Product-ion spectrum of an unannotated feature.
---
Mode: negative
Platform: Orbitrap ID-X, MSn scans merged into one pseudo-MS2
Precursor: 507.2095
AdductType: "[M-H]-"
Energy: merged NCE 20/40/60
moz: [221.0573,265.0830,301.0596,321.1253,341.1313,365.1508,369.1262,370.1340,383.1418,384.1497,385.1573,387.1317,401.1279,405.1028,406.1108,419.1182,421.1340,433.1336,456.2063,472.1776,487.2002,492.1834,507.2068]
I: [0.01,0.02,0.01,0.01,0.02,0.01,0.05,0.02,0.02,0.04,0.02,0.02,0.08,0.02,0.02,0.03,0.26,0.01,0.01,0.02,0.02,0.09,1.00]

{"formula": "C24H31ClF2N6O2", "groups": "alcohol, aniline nitrogen, benzene ring, piperidine, imidazole, pyrimidine, aryl chloride", "smiles": "CC1CN(c2ncc(Cl)c(Nc3ccc4c(c3)n(CCC(C)(C)O)c(=O)n4C)n2)CC(C)C1(F)F"}
